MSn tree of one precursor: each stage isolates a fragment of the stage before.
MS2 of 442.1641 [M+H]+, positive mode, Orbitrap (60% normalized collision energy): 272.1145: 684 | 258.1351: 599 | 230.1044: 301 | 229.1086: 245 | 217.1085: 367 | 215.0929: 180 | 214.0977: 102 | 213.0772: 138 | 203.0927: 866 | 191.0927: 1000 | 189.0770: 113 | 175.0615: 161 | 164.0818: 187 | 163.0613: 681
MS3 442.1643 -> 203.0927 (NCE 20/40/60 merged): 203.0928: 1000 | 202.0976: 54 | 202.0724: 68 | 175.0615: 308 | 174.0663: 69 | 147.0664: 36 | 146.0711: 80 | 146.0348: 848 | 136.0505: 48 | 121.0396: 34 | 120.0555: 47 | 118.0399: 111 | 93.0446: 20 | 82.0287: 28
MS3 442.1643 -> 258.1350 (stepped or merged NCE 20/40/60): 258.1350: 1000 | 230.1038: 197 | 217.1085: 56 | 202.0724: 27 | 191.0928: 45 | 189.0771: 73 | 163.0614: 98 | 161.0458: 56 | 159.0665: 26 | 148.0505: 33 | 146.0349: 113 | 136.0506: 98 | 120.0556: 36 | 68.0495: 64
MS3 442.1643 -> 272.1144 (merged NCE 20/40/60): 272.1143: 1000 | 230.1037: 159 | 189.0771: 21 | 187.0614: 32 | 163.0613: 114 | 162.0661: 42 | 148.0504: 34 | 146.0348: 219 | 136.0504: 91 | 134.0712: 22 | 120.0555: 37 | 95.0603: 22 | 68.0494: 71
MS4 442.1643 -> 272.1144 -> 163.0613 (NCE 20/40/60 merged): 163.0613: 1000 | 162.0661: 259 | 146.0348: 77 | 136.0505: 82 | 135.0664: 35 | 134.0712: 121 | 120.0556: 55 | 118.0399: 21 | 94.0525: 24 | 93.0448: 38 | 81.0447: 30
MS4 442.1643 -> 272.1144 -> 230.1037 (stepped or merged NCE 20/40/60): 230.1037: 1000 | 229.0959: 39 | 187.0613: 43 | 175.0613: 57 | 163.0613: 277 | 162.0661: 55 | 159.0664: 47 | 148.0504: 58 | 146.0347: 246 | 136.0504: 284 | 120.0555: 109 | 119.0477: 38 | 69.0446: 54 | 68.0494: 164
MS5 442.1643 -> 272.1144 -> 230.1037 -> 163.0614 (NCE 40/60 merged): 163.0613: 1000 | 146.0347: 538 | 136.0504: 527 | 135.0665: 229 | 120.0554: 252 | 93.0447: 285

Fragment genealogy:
C22H25ClN5O3+ -(C12H14ClNO2)-> C10H11N4O+
C22H25ClN5O3+ -(C9H9ClO2)-> C13H16N5O+
C22H25ClN5O3+ -(C9H11ClO)-> C13H14N5O2+ -(C2H2O)-> C11H12N5O+
{"formula": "C22H24ClN5O3", "name": "2-{4-[2-(4-CHLORO-2-METHYLPHENOXY)ACETYL]PIPERAZIN-1-YL}-4-ETHYL-3H,4H-PYRIDO[3,4-B]PYRAZIN-3-ONE", "smiles": "CCn1c(=O)c(N2CCN(C(=O)COc3ccc(Cl)cc3C)CC2)nc2ccncc21"}
